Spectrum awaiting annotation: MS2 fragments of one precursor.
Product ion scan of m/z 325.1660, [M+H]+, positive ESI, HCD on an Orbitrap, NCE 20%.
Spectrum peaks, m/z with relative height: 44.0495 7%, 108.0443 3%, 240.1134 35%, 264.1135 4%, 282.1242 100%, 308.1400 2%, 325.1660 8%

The [M+H]+ assignment implies a neutral mass of 325.1660 - 1.0073 = 324.1587 Da.
Searched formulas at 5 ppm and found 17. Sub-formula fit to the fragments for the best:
C9H22FN8O2P 0.0 ppm, 100%
C18H20N4O2 +0.3 ppm, 100%
C10H22ClFN8O -0.6 ppm, 98%
C10H24N6O4S +2.3 ppm, 98%
C13H21ClN8 +2.9 ppm, 100%
On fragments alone C18H20N4O2 and C13H21ClN8 are a draw. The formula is C18H20N4O2 (+0.3 ppm, RDBE 11).
Observed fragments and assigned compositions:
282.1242 C16H16N3O2+, loss of C2H5N
264.1135 C16H14N3O+, loss of C2H7NO
240.1134 C14H14N3O+, loss of C4H7NO
44.0495 C2H6N+, loss of C16H15N3O2
Possible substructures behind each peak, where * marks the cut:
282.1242 *CC(=O)Nc1ccc2c(c1)CCN2C(=O)c1cccnc1
240.1134 *Nc1ccc2c(c1)CCN2C(=O)c1cccnc1
Result: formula C18H20N4O2, SMILES CC(N)CC(=O)Nc1ccc2c(c1)CCN2C(=O)c1cccnc1
